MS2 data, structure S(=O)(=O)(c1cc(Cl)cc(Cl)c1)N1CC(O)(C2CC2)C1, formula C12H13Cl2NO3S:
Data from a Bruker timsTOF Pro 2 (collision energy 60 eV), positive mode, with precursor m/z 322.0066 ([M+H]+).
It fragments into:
67.0545 195 C5H7+
74.0154 190 C6H2+
80.0495 158 C5H6N+
94.0656 417 C6H8N+
108.9844 999 C6H2Cl+
144.9608 685 C6H3Cl2+
Ion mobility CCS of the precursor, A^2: 168.8
